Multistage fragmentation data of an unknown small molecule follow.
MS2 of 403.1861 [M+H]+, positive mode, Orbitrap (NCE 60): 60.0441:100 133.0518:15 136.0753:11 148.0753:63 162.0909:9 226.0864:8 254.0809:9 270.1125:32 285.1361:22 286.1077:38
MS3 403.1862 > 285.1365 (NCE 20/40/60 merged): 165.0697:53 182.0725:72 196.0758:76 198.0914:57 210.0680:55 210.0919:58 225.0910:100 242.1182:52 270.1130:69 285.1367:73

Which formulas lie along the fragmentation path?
C21H27N2O6+ -(C4H8NO3)-> C17H19NO3+
- From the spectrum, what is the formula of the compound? C21H26N2O6
- Elucidated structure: COc1ccc(C=Cc2cc(OC)c(OC)c(OC)c2)cc1NC(=O)C(N)CO
- Any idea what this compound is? Ombrabulin
